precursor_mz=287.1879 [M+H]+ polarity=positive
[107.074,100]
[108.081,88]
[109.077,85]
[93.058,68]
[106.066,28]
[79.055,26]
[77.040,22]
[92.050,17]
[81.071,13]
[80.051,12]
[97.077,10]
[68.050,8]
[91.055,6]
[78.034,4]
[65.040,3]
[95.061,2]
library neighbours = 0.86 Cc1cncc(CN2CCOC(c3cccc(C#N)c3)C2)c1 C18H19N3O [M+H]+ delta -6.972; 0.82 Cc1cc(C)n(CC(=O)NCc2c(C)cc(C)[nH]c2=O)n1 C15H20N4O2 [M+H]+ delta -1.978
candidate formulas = C15H27ClN2O (-2.0 ppm), C8H24ClFN8 (+3.4 ppm), C16H22N4O (+4.4 ppm), C13H26N4OS (-7.4 ppm), C15H26O5 (+9.1 ppm); 11 CHNOPSFCl formulas within 10 ppm
formula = C16H22N4O
fragments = 109.077 C6H9N2+; 108.081 C7H10N+; 107.074 C7H9N+
groups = tertiary amine, pyridine, morpholine, pyrazole
smiles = C1CN(Cc2cncc(C)c2)C(c2c(C)n[nH]c2C)CO1
instrument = Bruker timsTOF Pro 2
collision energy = 60 eV
